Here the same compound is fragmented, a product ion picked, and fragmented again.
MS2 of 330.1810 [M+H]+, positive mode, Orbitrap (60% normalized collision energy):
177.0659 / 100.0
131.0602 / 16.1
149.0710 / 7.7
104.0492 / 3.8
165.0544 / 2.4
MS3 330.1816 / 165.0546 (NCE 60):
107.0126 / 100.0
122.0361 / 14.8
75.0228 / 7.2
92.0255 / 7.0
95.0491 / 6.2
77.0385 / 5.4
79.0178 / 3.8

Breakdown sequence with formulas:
C18H24N3O3+, minus C9H15N3 gives C9H9O3+
Q: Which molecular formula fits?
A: C18H23N3O3
Q: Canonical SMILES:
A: Cc1cccc2nc(C(=O)N3CCCC(C(C)(C)C(=O)O)C3)cn12
